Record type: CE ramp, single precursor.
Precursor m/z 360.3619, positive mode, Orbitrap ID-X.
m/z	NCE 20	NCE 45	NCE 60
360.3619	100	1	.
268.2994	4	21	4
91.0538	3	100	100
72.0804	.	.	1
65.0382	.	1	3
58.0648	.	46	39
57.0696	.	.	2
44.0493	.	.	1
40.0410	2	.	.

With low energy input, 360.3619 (C25H46N+) is the prominent product ion; with high energy input, 91.0538 (C7H7+) is.
adduct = [M]+
formula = C25H46N+
name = Cetalkonium
smiles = CCCCCCCCCCCCCCCC[N+](C)(C)Cc1ccccc1
